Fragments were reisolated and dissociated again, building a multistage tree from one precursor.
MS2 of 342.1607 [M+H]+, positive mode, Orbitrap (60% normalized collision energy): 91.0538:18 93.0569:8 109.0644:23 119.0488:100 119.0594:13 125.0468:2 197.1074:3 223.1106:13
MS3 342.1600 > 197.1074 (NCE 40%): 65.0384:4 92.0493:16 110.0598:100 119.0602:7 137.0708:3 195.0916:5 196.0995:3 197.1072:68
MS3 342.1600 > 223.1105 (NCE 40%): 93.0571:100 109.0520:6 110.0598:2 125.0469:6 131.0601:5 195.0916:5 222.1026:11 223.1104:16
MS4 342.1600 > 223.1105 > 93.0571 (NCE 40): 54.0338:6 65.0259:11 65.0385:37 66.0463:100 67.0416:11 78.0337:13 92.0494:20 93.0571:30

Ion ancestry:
C22H20N3O+ -(C8H7O)-> C14H13N3+ -(C8H6N2)-> C6H7N+
- What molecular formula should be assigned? C22H19N3O
- Which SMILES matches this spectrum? Cc1cccc(C(=O)Nc2c(-c3ccccc3)nc3cc(C)ccn23)c1
